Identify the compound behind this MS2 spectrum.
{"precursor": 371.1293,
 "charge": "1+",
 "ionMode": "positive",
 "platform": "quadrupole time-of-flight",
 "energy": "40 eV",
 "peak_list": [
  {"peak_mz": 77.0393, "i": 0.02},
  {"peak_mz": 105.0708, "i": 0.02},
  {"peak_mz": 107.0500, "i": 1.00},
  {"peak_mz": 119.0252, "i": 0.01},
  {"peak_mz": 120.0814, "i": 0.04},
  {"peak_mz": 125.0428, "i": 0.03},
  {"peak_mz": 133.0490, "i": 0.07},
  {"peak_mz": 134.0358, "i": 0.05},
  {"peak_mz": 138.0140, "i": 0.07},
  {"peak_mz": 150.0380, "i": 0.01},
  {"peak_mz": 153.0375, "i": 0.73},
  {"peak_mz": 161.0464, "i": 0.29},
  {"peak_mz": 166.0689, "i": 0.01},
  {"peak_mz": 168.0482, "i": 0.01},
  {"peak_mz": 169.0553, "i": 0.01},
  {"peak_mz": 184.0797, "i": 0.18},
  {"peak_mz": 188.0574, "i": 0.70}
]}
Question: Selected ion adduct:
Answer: [M+H]+
Question: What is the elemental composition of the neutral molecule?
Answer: C17H18N6O2S
Question: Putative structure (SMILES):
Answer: CN(Cc1ccc(S(C)=O)cc1)C(=O)Nc1cccnc1-n1cncn1
